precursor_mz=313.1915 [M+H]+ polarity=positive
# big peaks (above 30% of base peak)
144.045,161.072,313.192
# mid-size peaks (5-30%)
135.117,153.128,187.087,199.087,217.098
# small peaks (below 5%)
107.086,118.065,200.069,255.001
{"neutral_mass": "312.1838", "formula": "C19H24N2O2", "fragments": "199.087 C12H11N2O+; 161.072 C9H9N2O+; 144.045 C9H6NO+", "smiles": "O=C(NC1CCOC2(CCCCC2)C1)c1cccc2[nH]ccc12", "instrument": "Bruker timsTOF Pro 2", "collision_energy": "20 eV", "ccs": "175.9"}
